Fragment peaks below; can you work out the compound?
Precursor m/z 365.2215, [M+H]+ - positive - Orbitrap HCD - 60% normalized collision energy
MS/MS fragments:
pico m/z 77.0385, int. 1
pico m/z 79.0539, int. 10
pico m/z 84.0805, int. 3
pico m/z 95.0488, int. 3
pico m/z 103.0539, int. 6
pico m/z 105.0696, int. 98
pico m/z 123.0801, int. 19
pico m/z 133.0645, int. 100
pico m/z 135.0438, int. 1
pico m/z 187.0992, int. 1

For [M+H]+ the neutral molecule weighs 365.2215 - 1.0073 = 364.2142.
Within 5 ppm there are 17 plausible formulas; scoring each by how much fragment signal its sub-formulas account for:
C18H28F4N2O +1.2 ppm, 56%
C16H25FN8O +1.9 ppm, 99%
C23H28N2O2 -2.3 ppm, 100%
Rather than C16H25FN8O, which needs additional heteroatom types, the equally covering C23H28N2O2 is selected (-2.3 ppm, RDBE 11).
Assigned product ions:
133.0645 C9H9O+, loss of C14H20N2O
105.0696 C8H9+, loss of C15H20N2O2
103.0539 C8H7+, loss of C15H22N2O2
95.0488 C6H7O+, loss of C17H22N2O
84.0805 C5H10N+, loss of C18H19NO2
Final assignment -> N-[1-(2,3-dimethylbenzoyl)-3-methylpyrrolidin-3-yl]-2,3-dimethylbenzamide, C23H28N2O2, Cc1cccc(C(=O)NC2(C)CCN(C(=O)c3cccc(C)c3C)C2)c1C
